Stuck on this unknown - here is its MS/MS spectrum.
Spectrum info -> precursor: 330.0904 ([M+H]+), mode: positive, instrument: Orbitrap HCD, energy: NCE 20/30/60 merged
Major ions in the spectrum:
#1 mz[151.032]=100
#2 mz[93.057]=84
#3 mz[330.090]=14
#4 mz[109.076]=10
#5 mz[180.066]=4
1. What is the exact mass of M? 329.0834
2. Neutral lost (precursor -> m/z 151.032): C9H9NO3
3. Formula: C16H15N3O3S
4. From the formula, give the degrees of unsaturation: 11
5. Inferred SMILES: COC(=O)c1cccc(C(=O)NC(=S)NCc2cccnc2)c1
